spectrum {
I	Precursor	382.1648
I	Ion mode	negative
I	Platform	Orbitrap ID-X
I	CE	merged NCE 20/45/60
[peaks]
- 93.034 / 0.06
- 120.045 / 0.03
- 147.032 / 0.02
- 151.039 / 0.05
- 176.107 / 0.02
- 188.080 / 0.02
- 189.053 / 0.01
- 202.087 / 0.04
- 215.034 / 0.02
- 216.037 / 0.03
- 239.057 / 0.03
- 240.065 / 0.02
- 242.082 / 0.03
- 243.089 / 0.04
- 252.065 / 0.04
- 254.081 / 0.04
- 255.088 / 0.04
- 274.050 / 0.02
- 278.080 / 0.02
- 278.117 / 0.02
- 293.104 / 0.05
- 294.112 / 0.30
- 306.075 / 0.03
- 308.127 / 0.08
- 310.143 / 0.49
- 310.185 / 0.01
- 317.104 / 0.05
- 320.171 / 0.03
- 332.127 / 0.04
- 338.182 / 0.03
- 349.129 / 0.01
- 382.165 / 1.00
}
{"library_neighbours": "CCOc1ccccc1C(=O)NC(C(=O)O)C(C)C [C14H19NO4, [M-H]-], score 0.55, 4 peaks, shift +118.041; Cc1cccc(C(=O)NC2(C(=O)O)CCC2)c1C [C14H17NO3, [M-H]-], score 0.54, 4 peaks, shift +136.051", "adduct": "[M-H]-", "formula": "C22H25NO5", "fragments": "317.104 C20H15NO3-; 310.143 C19H20NO3-; 308.127 C19H18NO3-; 294.112 C18H16NO3-; 293.104 C18H15NO3-; 252.065 C15H10NO3-; 243.089 C14H13NO3-; 93.034 C6H5O-", "class": "Phenylquinolines", "smiles": "COc1ccc(C2(O)c3c(ccc(CC=C(C)C)c3O)NC(=O)C2OC)cc1", "name": "peniprequinolone"}
